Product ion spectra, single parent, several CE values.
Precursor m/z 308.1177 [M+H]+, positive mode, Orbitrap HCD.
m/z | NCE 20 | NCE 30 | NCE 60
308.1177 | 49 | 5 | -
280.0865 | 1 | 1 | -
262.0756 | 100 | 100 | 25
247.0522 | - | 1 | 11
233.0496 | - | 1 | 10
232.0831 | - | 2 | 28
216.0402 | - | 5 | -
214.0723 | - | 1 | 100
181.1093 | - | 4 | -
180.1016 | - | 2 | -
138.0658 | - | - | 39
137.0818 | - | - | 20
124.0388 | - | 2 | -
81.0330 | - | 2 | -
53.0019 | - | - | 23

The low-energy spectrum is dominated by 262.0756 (C11H12N5OS+), the high-energy spectrum by 214.0723 (C10H8N5O+).
Top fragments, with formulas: 262.0756 C11H12N5OS+, 233.0496 C10H9N4OS+, 232.0831 C10H10N5O2+, 214.0723 C10H8N5O+, 138.0658 C6H8N3O+, 53.0019 C3HO+. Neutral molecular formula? C13H17N5O2S. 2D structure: CCOC(=O)c1cnc(SC)nc1Nc1cc(C)nn1C.
